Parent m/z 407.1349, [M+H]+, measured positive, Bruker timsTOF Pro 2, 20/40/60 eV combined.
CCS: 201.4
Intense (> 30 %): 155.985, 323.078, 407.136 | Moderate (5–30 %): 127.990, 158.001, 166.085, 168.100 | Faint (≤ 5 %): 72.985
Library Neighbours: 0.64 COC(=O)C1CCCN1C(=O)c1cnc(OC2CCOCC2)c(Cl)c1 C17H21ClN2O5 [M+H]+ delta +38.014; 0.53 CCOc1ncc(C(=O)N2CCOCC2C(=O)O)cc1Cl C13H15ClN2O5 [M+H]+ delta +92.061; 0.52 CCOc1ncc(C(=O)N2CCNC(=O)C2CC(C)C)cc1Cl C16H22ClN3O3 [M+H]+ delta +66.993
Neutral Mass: 406.1271
Formula: C18H22ClF3N2O3
Groups: amide; pyridine; piperidine; trifluoromethyl; aryl chloride
Smiles: O=C(c1cnc(OC2CCOCC2)c(Cl)c1)N1CCCC(CC(F)(F)F)C1
